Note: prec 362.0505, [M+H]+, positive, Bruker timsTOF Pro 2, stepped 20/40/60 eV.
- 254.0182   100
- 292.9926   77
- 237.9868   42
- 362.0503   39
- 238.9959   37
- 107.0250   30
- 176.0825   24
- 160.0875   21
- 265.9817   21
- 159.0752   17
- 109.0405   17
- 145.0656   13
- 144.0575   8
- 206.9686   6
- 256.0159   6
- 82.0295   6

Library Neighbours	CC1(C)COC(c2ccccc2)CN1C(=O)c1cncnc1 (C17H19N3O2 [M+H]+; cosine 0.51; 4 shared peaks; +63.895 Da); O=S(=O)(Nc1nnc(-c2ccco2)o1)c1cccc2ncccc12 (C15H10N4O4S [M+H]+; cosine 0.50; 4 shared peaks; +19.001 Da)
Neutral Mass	361.0426
Formula	C16H16BrN3O2
Fragments	254.0182 C11H13BrNO+, 238.9959 C10H10BrNO+, 237.9868 C10H9BrNO+, 176.0825 C9H10N3O+, 107.0250 C5H3N2O+
Smiles	COc1ccc(Br)cc1C1CCCN1C(=O)c1cncnc1
Name	5-[2-(5-bromo-2-methoxyphenyl)pyrrolidine-1-carbonyl]pyrimidine
